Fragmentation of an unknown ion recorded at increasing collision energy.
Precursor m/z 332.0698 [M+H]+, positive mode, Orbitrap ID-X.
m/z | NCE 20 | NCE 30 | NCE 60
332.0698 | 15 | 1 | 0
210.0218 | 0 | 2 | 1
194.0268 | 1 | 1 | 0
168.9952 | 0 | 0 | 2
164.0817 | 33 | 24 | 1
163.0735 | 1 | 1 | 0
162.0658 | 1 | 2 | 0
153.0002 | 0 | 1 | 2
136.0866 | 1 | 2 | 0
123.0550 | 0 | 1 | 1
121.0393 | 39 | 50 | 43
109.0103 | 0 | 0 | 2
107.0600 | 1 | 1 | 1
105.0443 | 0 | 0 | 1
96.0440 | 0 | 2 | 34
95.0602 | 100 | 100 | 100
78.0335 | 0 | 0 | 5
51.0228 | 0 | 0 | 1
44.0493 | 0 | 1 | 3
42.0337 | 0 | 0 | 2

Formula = C15H13N3O4S
Class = Organoheterocyclic compounds / Benzothiazines
Smiles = CN1C(C(=O)Nc2ccccn2)=C(O)c2ccccc2S1(=O)=O
Name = piroxicam
